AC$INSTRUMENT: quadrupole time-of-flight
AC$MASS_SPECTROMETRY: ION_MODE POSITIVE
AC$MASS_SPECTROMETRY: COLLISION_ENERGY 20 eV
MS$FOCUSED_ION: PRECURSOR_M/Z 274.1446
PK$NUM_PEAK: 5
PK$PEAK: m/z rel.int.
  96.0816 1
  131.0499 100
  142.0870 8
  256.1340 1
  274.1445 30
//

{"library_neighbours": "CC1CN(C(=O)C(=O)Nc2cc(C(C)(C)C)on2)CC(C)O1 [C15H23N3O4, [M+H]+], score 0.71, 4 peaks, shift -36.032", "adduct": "[M+H]+", "formula": "C16H19NO3", "fragments": "142.0870 C7H12NO2+; 131.0499 C9H7O+", "groups": "carboxylic acid, tertiary amine, benzene ring, pyrrolidine, furan", "smiles": "c12ccccc1occ2CN1CC(C)C(C)(C(=O)O)C1"}
